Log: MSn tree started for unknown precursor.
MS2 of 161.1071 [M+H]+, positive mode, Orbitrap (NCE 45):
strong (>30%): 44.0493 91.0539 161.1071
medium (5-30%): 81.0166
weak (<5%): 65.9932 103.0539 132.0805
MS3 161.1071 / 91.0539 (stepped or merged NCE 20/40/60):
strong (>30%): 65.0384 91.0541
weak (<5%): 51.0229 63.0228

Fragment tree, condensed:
C10H13N2+, minus C3H6N2 gives C7H7+
FORMULA: C10H12N2
CLASS: Benzene and substituted derivatives
SMILES: c1ccc(CC2=NCCN2)cc1
